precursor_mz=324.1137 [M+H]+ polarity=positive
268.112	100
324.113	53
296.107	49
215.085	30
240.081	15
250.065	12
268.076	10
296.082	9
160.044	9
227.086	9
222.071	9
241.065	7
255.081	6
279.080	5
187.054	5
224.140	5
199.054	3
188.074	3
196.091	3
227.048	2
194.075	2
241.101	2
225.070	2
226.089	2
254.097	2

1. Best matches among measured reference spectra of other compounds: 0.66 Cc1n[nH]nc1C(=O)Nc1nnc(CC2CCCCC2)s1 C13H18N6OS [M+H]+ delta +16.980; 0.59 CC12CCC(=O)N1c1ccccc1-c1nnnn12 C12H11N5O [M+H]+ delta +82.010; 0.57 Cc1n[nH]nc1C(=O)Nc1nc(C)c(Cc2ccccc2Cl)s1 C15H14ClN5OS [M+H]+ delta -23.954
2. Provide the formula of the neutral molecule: C13H17N5O3S
3. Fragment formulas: 296.082 C11H14N5O3S+; 241.065 C10H13N2O3S+; 215.085 C9H15N2O2S+
4. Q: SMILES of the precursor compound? CCOC(=O)c1sc(NC(=O)c2n[nH]nc2C)nc1C(C)C
5. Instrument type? Bruker timsTOF Pro 2
6. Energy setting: 20 eV
7. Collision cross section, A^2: 176.8
